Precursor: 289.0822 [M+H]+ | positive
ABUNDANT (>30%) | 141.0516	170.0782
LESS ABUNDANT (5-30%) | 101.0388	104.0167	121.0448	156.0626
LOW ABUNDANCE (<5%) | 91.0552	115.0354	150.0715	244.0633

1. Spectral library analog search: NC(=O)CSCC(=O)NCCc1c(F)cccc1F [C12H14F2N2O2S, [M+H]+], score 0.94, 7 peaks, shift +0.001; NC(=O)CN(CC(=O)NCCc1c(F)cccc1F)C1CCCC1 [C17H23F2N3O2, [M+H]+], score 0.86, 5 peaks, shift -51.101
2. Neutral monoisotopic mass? 288.0744
3. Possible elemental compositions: C12H14F2N2O2S (+1.8 ppm), C17H11F3O (-4.4 ppm), C9H12F4N2O4 (+5.6 ppm), C9H18F2N2O2S2 (-9.9 ppm); 46 CHNOPSFCl formulas within 10 ppm
4. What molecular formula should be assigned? C12H14F2N2O2S
5. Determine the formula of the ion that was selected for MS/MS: C12H15F2N2O2S+
6. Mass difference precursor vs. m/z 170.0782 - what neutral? C3H5NO2S
7. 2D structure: NC(=O)CSCC(=O)NCCc1cccc(F)c1F
8. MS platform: Bruker timsTOF Pro 2
9. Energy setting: 40 eV
10. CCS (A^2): 161.0
